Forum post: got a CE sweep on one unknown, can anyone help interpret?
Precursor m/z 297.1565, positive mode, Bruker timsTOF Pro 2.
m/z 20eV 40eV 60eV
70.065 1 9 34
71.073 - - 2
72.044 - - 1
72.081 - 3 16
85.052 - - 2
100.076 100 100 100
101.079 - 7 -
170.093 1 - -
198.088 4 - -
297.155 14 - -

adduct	[M+H]+
fragments	100.076 C5H10NO+; 72.081 C4H10N+; 70.065 C4H8N+
formula	C13H20N4O4
name	4-methyl-3-{3-[(3-methyl-1,2,4-oxadiazol-5-yl)methoxy]azetidine-1-carbonyl}morpholine
smiles	Cc1noc(COC2CN(C(=O)C3COCCN3C)C2)n1
